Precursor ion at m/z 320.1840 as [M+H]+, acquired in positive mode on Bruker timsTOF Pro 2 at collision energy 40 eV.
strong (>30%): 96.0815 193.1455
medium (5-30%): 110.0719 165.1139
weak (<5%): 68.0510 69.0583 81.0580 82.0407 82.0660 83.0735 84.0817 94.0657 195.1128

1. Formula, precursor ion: C14H22N7O2+
2. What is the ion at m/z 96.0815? C6H10N+
3. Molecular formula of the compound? C14H21N7O2
4. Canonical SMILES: CCn1ncnc1CN1CCCC(n2cc(C(=O)OC)nn2)C1
5. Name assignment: methyl 1-{1-[(1-ethyl-1H-1,2,4-triazol-5-yl)methyl]piperidin-3-yl}-1H-1,2,3-triazole-4-carboxylate
